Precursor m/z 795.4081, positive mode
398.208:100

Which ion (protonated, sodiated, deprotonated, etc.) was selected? [2M+H]+
Provide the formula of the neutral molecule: C22H27N3O4
Main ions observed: 398.208 C22H28N3O4+
Instrument: Bruker timsTOF Pro 2
Which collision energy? 20/40/60 eV combined
Collision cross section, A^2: 273.7
